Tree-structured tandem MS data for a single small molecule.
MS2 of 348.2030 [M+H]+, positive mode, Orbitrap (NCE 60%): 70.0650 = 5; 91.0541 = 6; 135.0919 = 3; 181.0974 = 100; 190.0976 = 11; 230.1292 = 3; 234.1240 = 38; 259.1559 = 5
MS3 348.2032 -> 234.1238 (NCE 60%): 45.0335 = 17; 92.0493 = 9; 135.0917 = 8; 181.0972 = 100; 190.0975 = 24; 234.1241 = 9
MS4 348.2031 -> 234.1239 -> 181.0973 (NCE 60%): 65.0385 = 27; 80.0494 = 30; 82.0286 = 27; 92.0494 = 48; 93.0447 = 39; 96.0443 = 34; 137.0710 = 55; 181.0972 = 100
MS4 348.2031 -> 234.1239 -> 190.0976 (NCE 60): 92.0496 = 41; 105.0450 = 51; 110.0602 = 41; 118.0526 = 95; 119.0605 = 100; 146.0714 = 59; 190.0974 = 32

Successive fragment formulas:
C17H26N5O3+ -(C5H10N2O)-> C12H16N3O2+ -(C3H3N)-> C9H13N2O2+
C17H26N5O3+ -(C5H10N2O)-> C12H16N3O2+ -(C2H4O)-> C10H12N3O+
FORMULA	C17H25N5O3
SMILES	CCNC(=O)N1CCN(C(=O)c2cc(N3CCOCC3)ccn2)CC1
